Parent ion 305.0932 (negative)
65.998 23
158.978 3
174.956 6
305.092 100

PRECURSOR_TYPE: [M-H]-. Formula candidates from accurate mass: C18H14N2O3 (+0.1 ppm), C14H18F3O2P (+2.7 ppm), C15H15FN2O4 (-3.6 ppm); 25 CHNOPSFCl formulas within 5 ppm. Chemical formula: C18H14N2O3. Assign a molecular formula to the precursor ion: C18H13N2O3-. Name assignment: Tyrphostin AG 528. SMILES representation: c12ccccc1N(C(=O)C(C#N)=Cc1ccc(O)c(O)c1)CC2. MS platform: Orbitrap ID-X. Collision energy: NCE 20.
